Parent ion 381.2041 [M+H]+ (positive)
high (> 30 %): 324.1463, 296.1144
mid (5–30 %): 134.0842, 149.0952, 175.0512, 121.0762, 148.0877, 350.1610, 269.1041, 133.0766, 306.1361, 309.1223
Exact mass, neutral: 380.1961
Formula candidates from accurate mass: C17H33FN2O2S2 (+0.2 ppm), C20H24N6O2 (+2.0 ppm), C17H25F5N4 (-8.2 ppm); 62 CHNOPSFCl formulas within 10 ppm
Which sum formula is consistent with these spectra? C20H24N6O2
Structure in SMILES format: CCc1noc2ncc(C(=O)NCc3ccnc(N4CCN(C)CC4)c3)cc12
Annotated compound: 3-ethyl-N-{[2-(4-methylpiperazin-1-yl)pyridin-4-yl]methyl}-[1,2]oxazolo[5,4-b]pyridine-5-carboxamide
Instrument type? Bruker timsTOF Pro 2
Which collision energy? 40 eV
Collision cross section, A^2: 200.1
